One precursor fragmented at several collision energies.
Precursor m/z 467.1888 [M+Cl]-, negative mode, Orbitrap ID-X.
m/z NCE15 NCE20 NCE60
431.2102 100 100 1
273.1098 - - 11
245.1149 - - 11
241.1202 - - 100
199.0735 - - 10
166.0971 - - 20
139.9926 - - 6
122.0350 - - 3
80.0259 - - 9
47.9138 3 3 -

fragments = 431.2102 C22H31N4O3S-
formula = C22H32N4O3S
smiles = CCN(C1CCCCC1)S(=O)(=O)c1ccc(C(=O)Nc2cc(C)nn2C(C)C)cc1
